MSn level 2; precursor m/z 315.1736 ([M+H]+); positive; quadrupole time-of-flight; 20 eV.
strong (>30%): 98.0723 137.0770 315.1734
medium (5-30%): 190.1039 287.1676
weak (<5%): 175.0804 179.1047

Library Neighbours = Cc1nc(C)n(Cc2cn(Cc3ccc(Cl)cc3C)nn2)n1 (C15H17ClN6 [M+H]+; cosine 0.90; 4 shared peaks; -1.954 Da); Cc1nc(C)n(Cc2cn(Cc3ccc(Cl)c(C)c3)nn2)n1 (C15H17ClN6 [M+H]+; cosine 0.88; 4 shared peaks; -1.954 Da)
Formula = C16H19FN6
Fragments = 179.1047 C7H11N6+; 137.0770 C9H10F+; 98.0723 C4H8N3+
Groups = benzene ring, aryl fluoride
Smiles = Cc1nc(C)n(Cc2cn(C(C)c3ccc(F)cc3C)nn2)n1
